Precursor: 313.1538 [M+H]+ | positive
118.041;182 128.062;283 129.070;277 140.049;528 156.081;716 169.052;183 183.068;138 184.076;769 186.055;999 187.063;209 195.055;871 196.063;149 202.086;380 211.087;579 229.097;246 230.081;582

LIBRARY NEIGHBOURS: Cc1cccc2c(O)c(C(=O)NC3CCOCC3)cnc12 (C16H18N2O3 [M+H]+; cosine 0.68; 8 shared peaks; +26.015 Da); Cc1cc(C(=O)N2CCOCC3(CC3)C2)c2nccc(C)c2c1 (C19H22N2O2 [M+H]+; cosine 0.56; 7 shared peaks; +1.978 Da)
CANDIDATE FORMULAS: C16H22F2N2S (-2.1 ppm), C11H17FN8O2 (+2.2 ppm), C18H20N2O3 (-2.8 ppm); 18 CHNOPSFCl formulas within 5 ppm
FORMULA: C18H20N2O3
FRAGMENTS: 229.097 C13H13N2O2+; 211.087 C13H11N2O+; 195.055 C12H7N2O+; 187.063 C11H9NO2+; 186.055 C11H8NO2+; 184.076 C12H10NO+; 156.081 C11H10N+; 140.049 C10H6N+
RDBE: 10
SMILES: COc1ccccc1-c1ccc(C(=O)NC2CCOCC2)nc1
INSTRUMENT: Orbitrap ID-X, MSn scans merged into one pseudo-MS2
COLLISION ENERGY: NCE 20/30/40/60 merged
